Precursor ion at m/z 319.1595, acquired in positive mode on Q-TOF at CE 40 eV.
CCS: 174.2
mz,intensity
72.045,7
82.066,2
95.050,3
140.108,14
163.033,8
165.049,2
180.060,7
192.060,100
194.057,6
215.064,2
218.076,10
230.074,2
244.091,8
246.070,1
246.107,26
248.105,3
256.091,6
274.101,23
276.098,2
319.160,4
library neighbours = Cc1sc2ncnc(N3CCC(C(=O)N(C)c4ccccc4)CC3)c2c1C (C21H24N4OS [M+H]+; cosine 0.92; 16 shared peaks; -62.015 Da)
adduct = [M+H]+
candidate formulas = C17H28Cl2O (+1.6 ppm), C8H24ClFN8S (+1.6 ppm), C16H22N4OS (+2.5 ppm), C10H25Cl2FN6 (+6.4 ppm), C9H23FN4O7 (-9.0 ppm); 33 CHNOPSFCl formulas within 10 ppm
formula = C16H22N4OS
groups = amide, piperidine, thiophene, pyrimidine
smiles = Cc1sc2ncnc(N3CCC(C(=O)N(C)C)CC3)c2c1C
